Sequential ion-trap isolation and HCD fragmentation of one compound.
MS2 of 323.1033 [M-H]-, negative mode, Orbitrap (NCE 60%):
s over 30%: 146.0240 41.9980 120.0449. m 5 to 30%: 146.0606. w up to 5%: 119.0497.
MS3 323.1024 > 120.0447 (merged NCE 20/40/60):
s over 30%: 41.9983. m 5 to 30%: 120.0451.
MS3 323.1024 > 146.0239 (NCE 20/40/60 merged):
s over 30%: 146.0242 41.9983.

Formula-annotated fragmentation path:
C18H15N2O4- -(C11H9NO3)-> C7H6NO-
C18H15N2O4- -(C10H11NO2)-> C8H4NO2-
- What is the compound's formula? C18H16N2O4
- Assigned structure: O=C1c2ccccc2C(O)N1CCN1C(=O)c2ccccc2C1O
- Title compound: 2,2'-ethane-1,2-diylbis(3-hydroxy-2,3-dihydro-1H-isoindol-1-one)
